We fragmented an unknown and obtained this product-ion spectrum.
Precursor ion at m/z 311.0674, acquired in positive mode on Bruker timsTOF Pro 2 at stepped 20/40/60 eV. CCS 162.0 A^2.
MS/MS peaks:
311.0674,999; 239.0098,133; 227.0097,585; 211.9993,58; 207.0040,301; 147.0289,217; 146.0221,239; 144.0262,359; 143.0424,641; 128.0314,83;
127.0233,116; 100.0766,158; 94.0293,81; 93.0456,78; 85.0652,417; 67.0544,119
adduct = [M+H]+
fragments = 227.0097 C6H6F3N2O2S+; 207.0040 C6H5F2N2O2S+; 85.0652 C5H9O+
formula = C11H13F3N2O3S
smiles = O=S(=O)(NC1CCCOC1)c1ccc(C(F)(F)F)nc1
